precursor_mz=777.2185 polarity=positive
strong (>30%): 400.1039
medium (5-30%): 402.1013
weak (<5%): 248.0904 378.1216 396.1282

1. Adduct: [2M+Na]+
2. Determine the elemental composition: C18H20ClN3O4
3. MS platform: Bruker timsTOF Pro 2
4. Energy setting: stepped 20/40/60 eV
5. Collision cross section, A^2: 252.6
